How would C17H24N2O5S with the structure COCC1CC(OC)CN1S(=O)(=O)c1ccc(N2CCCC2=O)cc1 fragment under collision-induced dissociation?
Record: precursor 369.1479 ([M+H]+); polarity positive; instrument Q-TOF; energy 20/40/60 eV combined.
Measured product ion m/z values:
Product m/z = 98.0604 113.0840 160.0766 176.0719 208.0441 224.0383 337.1230 369.1484
rel. int. = 0.16 0.28 0.97 0.38 1.00 0.60 0.65 0.23
ion = [C5H8NO+] [C6H11NO+] [C10H10NO+] - [C10H10NO2S+] [C10H10NO3S+] [C16H21N2O4S+] [C17H25N2O5S+]
